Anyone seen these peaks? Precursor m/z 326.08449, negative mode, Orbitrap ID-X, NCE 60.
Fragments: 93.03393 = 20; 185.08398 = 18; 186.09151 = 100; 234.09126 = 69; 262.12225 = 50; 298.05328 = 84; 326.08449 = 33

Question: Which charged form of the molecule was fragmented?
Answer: [M-H]-
Question: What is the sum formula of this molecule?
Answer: C18H17NO3S
Question: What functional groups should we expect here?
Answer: aniline nitrogen; sulfonamide; benzene ring; furan
Question: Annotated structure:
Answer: c1ccc(S(=O)(=O)Nc2ccc3oc4c(c3c2)CCCC4)cc1
